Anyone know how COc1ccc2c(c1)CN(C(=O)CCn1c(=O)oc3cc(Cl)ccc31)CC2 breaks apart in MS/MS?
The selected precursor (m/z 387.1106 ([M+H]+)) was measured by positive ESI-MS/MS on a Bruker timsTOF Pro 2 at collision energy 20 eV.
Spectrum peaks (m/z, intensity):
Intense:
224.012,387.111
Moderate:
164.108,182.002,218.119
CCS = 195.6
